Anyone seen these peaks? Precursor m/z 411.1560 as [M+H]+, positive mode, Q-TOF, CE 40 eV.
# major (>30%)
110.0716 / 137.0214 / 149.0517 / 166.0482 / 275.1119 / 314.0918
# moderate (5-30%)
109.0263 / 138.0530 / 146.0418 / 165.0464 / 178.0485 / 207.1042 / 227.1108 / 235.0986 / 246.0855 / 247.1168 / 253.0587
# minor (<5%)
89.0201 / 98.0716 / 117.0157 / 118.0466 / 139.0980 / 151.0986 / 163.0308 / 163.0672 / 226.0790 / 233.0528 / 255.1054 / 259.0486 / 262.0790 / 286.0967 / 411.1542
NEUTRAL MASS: 410.1478
PRECURSOR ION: C18H19F4N6O+
FRAGMENTS: 314.0918 C14H12F4N3O+; 227.1108 C10H13F2N4+; 110.0716 C5H8N3+
FORMULA: C18H18F4N6O
RDBE: 11
GROUPS: tertiary amine, benzene ring, pyrrolidine, trifluoromethyl, aryl fluoride
SMILES: FC(F)(F)C1(c2nc(-c3ccc(F)cc3)no2)CCN(Cc2n[nH]c(CC)n2)C1
